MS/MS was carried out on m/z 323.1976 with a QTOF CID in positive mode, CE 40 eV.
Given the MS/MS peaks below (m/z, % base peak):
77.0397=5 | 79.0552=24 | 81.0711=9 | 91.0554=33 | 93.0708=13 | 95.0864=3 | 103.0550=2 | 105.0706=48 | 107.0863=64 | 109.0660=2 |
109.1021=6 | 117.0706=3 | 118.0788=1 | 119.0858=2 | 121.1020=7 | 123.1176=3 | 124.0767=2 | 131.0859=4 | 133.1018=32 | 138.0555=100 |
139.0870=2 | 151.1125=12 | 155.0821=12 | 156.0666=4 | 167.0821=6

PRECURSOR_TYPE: [M+H]+
Formula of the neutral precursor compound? C17H26N2O4
Connectivity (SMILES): CC(C)c1cc(C(=O)NCC2CCC3(CCOCC3)C2O)no1
